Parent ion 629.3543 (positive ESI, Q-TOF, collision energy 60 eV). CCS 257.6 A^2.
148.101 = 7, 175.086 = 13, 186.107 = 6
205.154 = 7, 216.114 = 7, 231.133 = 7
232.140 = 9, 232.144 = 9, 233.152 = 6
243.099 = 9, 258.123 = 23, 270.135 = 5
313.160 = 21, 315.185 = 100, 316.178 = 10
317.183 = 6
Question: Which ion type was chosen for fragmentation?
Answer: [2M+H]+
Question: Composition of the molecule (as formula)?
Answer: C17H22N4O2
Question: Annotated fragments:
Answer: 258.123 C14H16N3O2+; 232.144 C13H18N3O+; 216.114 C12H14N3O+; 175.086 C10H11N2O+; 148.101 C9H12N2+
Question: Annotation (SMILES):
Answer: Cc1cc(NC(=O)c2cc(C)on2)cc(N2CCN(C)CC2)c1
